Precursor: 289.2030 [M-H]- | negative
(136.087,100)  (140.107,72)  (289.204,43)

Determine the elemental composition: C16H26N4O
Key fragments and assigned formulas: 140.107 C8H14NO-, 136.087 C7H10N3-
Enter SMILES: CCc1cc(NCCC(=O)NC2CCCCC2)nc(C)n1
Instrument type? Bruker timsTOF Pro 2
Energy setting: 20/40/60 eV combined
CCS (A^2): 189.1
